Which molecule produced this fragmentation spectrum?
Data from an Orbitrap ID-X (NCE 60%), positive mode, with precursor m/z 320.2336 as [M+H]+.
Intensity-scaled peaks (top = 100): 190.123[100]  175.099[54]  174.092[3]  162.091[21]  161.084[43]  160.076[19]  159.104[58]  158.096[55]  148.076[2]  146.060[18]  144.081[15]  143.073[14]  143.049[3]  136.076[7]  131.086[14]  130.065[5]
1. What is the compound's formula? C18H29N3O2
2. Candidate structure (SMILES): COc1c(N)ccc2c1CCCC(N1CCN(CCO)CC1)C2
